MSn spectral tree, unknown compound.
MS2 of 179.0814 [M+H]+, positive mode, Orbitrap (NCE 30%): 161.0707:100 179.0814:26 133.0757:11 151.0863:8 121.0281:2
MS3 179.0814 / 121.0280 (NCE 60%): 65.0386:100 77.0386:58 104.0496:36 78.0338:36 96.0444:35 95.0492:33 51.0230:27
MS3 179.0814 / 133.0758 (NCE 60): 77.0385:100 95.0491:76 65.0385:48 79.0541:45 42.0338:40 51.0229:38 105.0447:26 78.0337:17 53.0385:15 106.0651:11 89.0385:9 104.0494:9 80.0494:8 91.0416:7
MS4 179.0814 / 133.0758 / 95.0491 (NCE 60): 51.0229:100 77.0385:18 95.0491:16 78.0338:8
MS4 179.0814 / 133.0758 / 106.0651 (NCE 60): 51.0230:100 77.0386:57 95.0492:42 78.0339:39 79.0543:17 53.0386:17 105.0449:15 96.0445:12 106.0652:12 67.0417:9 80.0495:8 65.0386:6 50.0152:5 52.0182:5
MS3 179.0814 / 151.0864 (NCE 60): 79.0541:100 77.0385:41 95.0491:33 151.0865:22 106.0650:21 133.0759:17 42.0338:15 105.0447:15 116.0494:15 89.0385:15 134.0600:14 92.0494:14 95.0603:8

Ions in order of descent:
C9H11N2O2+, minus C2H6N2 gives C7H5O2+
C9H11N2O2+, minus CH2O2 gives C8H9N2+, minus CHN gives C7H8N+
C9H11N2O2+, minus CO gives C8H11N2O+
What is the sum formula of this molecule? C9H10N2O2. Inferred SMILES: Nc1ncc2c(c1C(=O)O)CCC2.
